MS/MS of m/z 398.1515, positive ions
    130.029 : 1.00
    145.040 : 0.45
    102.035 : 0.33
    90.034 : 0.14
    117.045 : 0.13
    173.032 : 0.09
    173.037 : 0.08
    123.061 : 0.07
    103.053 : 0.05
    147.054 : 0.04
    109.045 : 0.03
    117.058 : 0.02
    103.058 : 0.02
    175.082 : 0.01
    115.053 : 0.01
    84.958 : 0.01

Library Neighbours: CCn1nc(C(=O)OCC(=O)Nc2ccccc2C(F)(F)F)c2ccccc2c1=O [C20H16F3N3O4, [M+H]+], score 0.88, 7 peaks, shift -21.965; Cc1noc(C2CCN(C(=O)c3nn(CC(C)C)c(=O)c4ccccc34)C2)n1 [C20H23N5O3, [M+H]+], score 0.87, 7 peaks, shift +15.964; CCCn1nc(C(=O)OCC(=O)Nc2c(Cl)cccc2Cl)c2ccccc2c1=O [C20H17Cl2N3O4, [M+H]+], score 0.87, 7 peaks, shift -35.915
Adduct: [M+H]+
Candidate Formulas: C21H20FN3O4 (+1.1 ppm), C11H26F2N3O8P (+4.2 ppm), C13H27ClF3N3O3S (+7.2 ppm), C18H21F6NO2 (-8.6 ppm); 127 CHNOPSFCl formulas within 10 ppm
Formula: C21H20FN3O4
Diagnostic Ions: 109.045 = fluorobenzyl
Smiles: CCn1nc(C(=O)OCC(=O)NCCc2ccc(F)cc2)c2ccccc2c1=O
Instrument: Bruker timsTOF Pro 2
Collision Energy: 60 eV
Ccs: 191.7
